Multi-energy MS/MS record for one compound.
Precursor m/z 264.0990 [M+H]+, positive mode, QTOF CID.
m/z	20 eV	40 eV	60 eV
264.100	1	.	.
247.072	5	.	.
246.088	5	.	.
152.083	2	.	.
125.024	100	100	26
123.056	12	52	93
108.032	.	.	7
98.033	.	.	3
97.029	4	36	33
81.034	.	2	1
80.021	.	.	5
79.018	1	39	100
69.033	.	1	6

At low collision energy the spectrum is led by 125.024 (C6H5O3+); at high energy, 79.018 (C5H3O+) takes over.
FRAGMENTS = 125.024 C6H5O3+; 123.056 C6H7N2O+; 97.029 C5H5O2+; 79.018 C5H3O+
FORMULA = C12H13N3O4
SMILES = CCc1cc(C(=O)NCc2ccc(C(=O)O)o2)n[nH]1
